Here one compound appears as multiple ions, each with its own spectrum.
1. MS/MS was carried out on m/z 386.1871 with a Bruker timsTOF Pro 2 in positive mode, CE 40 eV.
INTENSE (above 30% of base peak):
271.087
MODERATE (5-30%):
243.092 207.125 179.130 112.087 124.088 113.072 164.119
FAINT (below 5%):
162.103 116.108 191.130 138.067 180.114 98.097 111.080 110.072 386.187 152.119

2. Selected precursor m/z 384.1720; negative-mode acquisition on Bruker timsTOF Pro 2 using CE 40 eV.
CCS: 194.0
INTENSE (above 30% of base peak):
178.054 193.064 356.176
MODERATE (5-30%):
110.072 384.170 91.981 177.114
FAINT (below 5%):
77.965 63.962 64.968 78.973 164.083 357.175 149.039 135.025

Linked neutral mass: 385.1798 from 386.1871 as [M+H]+; 385.1793 from 384.1720 as [M-H]-
1. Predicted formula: C16H27N5O4S
2. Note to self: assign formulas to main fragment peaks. from the [M-H]- precursor, 356.176 C15H26N5O3S-, 193.064 C6H13N2O3S-, 178.054 C6H12NO3S-, 110.072 C5H8N3-, 91.981 CH2NO2S-
3. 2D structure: Cc1cc(N2CCCC(NS(=O)(=O)N3CC(C)OC(C)C3)C2=O)n(C)n1
